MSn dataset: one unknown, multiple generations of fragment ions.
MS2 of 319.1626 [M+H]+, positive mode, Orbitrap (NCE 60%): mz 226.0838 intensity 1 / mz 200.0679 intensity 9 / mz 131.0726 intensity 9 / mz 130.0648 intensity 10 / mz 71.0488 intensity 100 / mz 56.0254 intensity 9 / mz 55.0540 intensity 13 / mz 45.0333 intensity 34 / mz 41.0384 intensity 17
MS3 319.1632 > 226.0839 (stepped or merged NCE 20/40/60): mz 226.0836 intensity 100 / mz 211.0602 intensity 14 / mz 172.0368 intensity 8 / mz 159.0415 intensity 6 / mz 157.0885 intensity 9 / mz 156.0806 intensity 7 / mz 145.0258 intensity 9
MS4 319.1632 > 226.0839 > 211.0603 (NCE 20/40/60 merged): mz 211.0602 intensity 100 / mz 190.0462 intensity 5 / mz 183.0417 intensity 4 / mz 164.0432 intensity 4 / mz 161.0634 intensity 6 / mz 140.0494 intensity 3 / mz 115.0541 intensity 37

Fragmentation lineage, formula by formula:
C15H22F3N2O2+ -(C3H11NO2)-> C12H11F3N+ -(CH3)-> C11H8F3N+
1. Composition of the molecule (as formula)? C15H21F3N2O2
2. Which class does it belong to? Trifluoromethylbenzenes
3. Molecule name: fluvoxamine
4. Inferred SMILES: COCCCCC(=NOCCN)c1ccc(C(F)(F)F)cc1
